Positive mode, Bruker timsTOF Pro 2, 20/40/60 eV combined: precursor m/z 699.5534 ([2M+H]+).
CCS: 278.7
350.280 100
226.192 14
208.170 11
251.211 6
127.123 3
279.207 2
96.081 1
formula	C20H35N3O2
fragments	350.280 C20H36N3O2+, 251.211 C15H27N2O+, 226.192 C12H24N3O+, 208.170 C13H22NO+
groups	amide, secondary amine, pyrrolidine
smiles	CC1CN(C(=O)CC2CCCCC2)CC1CNCC(=O)NCC1CC1
name	rac-2-({[(3R,4S)-1-(2-cyclohexylacetyl)-4-methylpyrrolidin-3-yl]methyl}amino)-N-(cyclopropylmethyl)acetamide
